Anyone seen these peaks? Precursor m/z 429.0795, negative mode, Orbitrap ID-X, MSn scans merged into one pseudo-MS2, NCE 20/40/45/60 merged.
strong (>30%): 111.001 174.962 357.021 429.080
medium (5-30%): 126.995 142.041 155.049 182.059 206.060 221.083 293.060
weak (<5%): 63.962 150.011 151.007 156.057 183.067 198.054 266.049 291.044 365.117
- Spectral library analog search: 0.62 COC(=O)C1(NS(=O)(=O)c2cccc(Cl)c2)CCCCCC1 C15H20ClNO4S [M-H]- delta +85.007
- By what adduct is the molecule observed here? [M-H]-
- Molecular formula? C20H19ClN4O3S
- Formula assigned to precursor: C20H18ClN4O3S-
- Annotation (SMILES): COCCCn1c(N)c(S(=O)(=O)c2ccc(Cl)cc2)c2nc3ccccc3nc21
